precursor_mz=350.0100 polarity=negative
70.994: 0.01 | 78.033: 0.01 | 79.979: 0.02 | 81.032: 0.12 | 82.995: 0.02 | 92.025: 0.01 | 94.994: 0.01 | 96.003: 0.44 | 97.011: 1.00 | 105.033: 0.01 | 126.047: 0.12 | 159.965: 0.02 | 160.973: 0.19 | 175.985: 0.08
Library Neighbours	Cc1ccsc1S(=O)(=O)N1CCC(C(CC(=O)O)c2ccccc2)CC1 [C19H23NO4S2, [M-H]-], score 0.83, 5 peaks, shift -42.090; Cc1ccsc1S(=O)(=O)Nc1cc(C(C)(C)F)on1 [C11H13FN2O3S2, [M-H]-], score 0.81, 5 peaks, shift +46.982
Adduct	[M-H]-
Candidate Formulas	C18H6FNO6 (-1.8 ppm), C13H9N3O7S (+3.3 ppm), C11H11F2N3O4S2 (+3.9 ppm), C11H4ClF2N9O (-6.4 ppm); 123 CHNOPSFCl formulas within 10 ppm
Formula	C11H11F2N3O4S2
Groups	carboxylic acid, sulfonamide, thiophene, pyrazole
Smiles	Cc1sc(C(=O)O)cc1S(=O)(=O)Nc1ccn(CC(F)F)n1
Instrument	Bruker timsTOF Pro 2
Collision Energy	60 eV
Ccs	185.1
